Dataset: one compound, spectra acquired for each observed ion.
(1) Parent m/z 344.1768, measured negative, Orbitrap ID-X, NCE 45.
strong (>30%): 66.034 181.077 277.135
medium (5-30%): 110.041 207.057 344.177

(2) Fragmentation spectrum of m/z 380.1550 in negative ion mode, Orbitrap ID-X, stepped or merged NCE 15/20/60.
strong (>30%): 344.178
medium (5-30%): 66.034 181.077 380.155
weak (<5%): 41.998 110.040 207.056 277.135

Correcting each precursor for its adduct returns 345.1841 from 344.1768 as [M-H]-; 345.1856 from 380.1550 as [M+Cl]-.
- What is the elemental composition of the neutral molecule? C19H24FN3O2
- Can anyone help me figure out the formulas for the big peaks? from the [M+Cl]- precursor, 344.178 C19H23FN3O2-; 66.034 C4H4N-
- Assigned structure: N(C(=O)C(CC(C)C)n1cccc1)c1ccc(F)c(C(=O)N(C)C)c1
